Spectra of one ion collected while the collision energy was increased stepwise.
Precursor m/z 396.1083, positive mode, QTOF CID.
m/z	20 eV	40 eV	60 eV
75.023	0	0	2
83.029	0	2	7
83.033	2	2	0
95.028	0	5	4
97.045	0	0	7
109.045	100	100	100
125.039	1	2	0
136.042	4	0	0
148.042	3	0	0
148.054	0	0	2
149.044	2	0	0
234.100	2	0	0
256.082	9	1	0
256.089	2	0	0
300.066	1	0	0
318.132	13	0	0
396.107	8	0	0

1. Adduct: [M+H]+
2. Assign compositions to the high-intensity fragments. 318.132 C18H18F2NO2+; 109.045 C7H6F+
3. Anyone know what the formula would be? C19H19F2NO4S
4. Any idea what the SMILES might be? C1CS(=O)(=O)CC1N(Cc1ccccc1F)C(=O)COc1ccc(F)cc1
